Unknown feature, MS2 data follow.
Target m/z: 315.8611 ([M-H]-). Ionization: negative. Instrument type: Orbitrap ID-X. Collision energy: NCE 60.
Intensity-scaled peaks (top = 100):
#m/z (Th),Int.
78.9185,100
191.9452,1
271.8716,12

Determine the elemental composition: C9H5Br2NO2. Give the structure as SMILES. O=C(O)c1c[nH]c2cc(Br)c(Br)cc12. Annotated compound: 5,6-dibromo-1H-indole-3-carboxylic Acid.
